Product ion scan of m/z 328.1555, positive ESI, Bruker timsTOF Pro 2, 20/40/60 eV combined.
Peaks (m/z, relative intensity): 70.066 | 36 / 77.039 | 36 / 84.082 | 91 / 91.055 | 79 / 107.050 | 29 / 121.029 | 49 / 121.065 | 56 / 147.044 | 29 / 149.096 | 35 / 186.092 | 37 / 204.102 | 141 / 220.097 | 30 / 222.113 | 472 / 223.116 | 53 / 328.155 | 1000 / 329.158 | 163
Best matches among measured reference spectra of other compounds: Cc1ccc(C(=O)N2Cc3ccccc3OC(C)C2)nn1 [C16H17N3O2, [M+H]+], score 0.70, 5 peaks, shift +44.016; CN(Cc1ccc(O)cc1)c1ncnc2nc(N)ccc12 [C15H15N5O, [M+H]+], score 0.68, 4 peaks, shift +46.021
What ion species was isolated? [M+H]+
From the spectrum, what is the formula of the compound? C19H21NO4
Product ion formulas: 222.113 C12H16NO3+; 204.102 C12H14NO2+; 186.092 C12H12NO+; 121.065 C8H9O+; 121.029 C7H5O2+; 91.055 C7H7+; 84.082 C5H10N+; 77.039 C6H5+
Structure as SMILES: CC1COc2ccccc2CN1CCOc1cccc(C(=O)O)c1
